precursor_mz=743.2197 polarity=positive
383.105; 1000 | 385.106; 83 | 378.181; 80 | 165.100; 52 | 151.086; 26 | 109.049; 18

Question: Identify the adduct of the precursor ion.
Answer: [2M+Na]+
Question: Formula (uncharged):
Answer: C15H21FN2O5S
Question: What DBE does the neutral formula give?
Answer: 6
Question: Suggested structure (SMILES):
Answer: CCN(CC(=O)NC(C)C)S(=O)(=O)c1cccc(F)c1C(=O)OC
Question: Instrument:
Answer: Bruker timsTOF Pro 2
Question: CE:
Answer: 60 eV
Question: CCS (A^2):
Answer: 258.4
